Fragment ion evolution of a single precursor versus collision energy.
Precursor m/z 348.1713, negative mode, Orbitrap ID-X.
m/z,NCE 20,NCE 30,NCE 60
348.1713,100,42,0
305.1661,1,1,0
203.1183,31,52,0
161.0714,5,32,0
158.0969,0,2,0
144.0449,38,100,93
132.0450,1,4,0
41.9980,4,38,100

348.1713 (C21H22N3O2-) rules the low-energy spectrum, and 41.9980 (CNO-) rules the high-energy one.
1. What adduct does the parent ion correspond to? [M-H]-
2. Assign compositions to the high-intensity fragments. 203.1183 C12H15N2O-, 161.0714 C9H9N2O-, 144.0449 C9H6NO-, 41.9980 CNO-
3. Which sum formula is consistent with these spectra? C21H23N3O2
4. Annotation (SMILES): O=C1Cc2cc(CNC(=O)NC3CCCCc4ccccc43)ccc2N1
